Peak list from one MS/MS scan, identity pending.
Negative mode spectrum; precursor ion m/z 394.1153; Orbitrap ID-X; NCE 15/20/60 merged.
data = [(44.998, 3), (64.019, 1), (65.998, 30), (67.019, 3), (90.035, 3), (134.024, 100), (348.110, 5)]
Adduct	[M+HCOO]-
Neutral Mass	349.1175
Fragments	348.110 C18H14N5O3-, 134.024 C7H4NO2-, 67.019 C4H3O-, 65.998 C3NO-
Formula	C18H15N5O3
Smiles	Cn1nc(-c2ccncc2)cc1CNC(=O)c1cc(-c2ccco2)on1
